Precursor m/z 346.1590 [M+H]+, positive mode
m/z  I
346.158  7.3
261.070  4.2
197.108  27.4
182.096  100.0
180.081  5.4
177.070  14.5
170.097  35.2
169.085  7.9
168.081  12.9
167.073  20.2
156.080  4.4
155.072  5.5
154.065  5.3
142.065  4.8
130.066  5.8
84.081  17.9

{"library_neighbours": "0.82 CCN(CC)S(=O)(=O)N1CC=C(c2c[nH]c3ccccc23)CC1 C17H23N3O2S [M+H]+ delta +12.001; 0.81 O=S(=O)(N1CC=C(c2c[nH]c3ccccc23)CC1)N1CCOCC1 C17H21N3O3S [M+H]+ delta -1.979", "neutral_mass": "345.1511", "formula": "C18H23N3O2S", "fragments": "197.108 C13H13N2+, 182.096 C13H12N+, 170.097 C12H12N+, 167.073 C12H9N+, 84.081 C5H10N+", "smiles": "O=S(=O)(N1CC=C(c2c[nH]c3ccccc23)CC1)N1CCCCC1", "instrument": "Bruker timsTOF Pro 2", "collision_energy": "stepped 20/40/60 eV", "ccs": "177.2"}
